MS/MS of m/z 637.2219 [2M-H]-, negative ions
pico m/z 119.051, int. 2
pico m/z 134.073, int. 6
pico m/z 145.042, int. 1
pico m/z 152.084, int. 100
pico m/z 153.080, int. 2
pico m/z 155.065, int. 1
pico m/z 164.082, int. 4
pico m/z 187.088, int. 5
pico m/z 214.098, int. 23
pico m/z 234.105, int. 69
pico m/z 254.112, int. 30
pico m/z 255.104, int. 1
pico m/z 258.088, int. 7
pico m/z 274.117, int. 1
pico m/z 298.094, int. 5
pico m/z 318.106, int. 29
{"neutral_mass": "319.1144", "formula": "C13H16F3N3O3", "name": "(3S,4S)-1-[5-(propan-2-yl)-1H-pyrazole-3-carbonyl]-4-(trifluoromethyl)pyrrolidine-3-carboxylic acid", "smiles": "CC(C)c1cc(C(=O)N2CC(C(=O)O)C(C(F)(F)F)C2)n[nH]1", "instrument": "Bruker timsTOF Pro 2", "collision_energy": "60 eV", "ccs": "234.3"}
